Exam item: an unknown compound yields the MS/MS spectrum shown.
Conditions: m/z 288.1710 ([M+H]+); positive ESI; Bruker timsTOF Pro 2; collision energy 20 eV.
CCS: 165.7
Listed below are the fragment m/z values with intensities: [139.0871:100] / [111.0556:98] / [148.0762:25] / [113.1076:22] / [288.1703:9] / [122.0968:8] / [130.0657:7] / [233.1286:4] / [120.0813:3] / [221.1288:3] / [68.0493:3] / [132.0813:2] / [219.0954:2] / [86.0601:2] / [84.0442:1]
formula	C16H21N3O2
groups	amide; nitrile; benzene ring
smiles	CCc1ccccc1NC(=O)C(=O)N(CC)CC(C)C#N
